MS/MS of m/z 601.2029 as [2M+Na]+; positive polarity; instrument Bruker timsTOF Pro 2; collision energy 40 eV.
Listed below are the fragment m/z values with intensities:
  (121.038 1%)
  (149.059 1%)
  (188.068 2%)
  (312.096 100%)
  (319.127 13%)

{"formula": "C14H15N3O4", "smiles": "Cc1cc(NC(=O)NCc2ccc3c(c2)OCCO3)no1"}
